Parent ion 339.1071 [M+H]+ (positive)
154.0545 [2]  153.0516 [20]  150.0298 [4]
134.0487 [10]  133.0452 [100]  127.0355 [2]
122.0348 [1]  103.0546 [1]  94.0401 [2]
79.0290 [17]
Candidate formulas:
C11H19ClN4O6 (+1.5 ppm), C8H20ClFN4O7 (-1.9 ppm), C15H13F3N4O2 (+2.3 ppm), C10H11F5N8 (-8.5 ppm); 87 CHNOPSFCl formulas within 10 ppm
Composition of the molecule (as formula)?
C15H13F3N4O2
Degrees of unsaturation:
10
SMILES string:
FC(F)(F)c1ccccc1C(C)NC(=O)c1nccnc1C(N)=O
Which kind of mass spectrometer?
Bruker timsTOF Pro 2
Which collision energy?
60 eV
CCS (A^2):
170.1
